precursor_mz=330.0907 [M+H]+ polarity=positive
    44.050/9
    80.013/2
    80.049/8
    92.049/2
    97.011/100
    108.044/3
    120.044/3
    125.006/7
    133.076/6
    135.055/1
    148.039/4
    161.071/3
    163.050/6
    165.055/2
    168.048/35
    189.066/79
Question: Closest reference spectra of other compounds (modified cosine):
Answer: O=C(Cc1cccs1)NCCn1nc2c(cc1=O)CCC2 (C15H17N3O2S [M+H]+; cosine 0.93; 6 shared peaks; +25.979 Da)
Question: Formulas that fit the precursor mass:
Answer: C16H15N3O3S (0.0 ppm), C12H18ClF2NO5 (-2.2 ppm), C9H21ClN5O2PS (-2.4 ppm), C13H13F6NO2 (-4.9 ppm); 37 CHNOPSFCl formulas within 5 ppm
Question: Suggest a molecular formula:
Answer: C16H15N3O3S
Question: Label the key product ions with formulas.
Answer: 189.066 C10H9N2O2+; 168.048 C8H10NOS+; 125.006 C6H5OS+; 97.011 C5H5S+; 44.050 C2H6N+
Question: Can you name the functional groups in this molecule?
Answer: amide, furan, thiophene
Question: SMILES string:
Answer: O=C(Cc1cccs1)NCCn1nc(-c2ccco2)ccc1=O
Question: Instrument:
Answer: Orbitrap ID-X
Question: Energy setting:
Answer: NCE 60
